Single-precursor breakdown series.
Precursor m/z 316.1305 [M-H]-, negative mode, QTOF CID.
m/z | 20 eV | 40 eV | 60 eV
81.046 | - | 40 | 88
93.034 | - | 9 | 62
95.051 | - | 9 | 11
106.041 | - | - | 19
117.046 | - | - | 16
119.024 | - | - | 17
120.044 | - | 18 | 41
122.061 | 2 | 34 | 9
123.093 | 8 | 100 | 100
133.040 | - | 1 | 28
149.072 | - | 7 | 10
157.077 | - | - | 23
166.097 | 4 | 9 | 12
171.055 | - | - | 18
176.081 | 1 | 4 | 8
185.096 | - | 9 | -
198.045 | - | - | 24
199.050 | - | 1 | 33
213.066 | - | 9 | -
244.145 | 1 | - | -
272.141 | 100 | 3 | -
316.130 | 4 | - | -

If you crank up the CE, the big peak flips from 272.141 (C15H18N3O2-) to 123.093 (C7H11N2-).
Question: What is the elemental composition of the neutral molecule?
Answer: C16H19N3O4
Question: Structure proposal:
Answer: CCCn1ncc(C(=O)N2CCc3occc3C2C(=O)O)c1C
